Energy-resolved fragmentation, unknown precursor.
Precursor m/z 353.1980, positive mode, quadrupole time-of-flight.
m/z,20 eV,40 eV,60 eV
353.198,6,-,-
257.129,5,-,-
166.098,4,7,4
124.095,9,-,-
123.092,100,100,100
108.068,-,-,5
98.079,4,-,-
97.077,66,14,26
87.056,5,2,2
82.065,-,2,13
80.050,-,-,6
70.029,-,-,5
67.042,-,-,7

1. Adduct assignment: [M+H]+
2. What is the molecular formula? C20H24N4O2
3. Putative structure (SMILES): C(C)(NC(=O)NCCOc1ccc2ccccc2c1)c1cnn(C)c1C
4. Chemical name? 3-[1-(1,5-dimethyl-1H-pyrazol-4-yl)ethyl]-1-[2-(naphthalen-2-yloxy)ethyl]urea
